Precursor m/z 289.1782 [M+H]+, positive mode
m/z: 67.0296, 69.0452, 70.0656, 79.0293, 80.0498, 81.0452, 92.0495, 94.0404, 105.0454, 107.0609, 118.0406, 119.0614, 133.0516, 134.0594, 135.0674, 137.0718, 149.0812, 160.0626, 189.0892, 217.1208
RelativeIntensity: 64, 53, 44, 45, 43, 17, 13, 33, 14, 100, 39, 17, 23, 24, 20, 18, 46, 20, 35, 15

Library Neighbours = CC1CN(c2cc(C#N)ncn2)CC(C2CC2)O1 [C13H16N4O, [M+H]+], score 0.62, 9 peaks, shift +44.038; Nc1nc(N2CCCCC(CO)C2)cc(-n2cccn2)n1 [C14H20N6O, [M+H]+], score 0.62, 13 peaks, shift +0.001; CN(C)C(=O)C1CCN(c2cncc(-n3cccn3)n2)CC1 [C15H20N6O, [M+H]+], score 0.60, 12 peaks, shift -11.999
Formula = C14H20N6O
Fragments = 149.0812 C7H9N4+, 79.0293 C4H3N2+, 70.0656 C4H8N+, 69.0452 C3H5N2+, 67.0296 C3H3N2+
Smiles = CC1CCN(c2cc(-n3cccn3)nc(N)n2)CC(C)O1
Instrument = Bruker timsTOF Pro 2
Collision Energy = 60 eV
Ccs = 169.9
